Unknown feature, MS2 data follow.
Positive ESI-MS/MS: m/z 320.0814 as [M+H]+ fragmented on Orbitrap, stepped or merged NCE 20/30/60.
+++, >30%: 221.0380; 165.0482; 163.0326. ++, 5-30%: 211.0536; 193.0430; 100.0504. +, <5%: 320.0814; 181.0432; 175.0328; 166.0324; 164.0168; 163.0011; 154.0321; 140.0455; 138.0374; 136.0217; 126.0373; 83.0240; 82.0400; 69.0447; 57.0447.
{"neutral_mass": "319.0739", "precursor_ion": "C13H14N5O3S+", "fragments": "221.0380 C10H9N2O2S+, 193.0430 C9H9N2OS+, 165.0482 C8H9N2S+, 163.0326 C8H7N2S+, 140.0455 C5H6N3O2+, 100.0504 C3H6N3O+, 82.0400 C3H4N3+", "formula": "C13H13N5O3S", "rdbe": "10", "groups": "amide; thiophene; pyrimidine", "name": "2-{5,6-dimethyl-4-oxo-3H,4H-thieno[2,3-d]pyrimidin-3-yl}-N-(3-methyl-1,2,4-oxadiazol-5-yl)acetamide", "smiles": "Cc1noc(NC(=O)Cn2cnc3sc(C)c(C)c3c2=O)n1"}
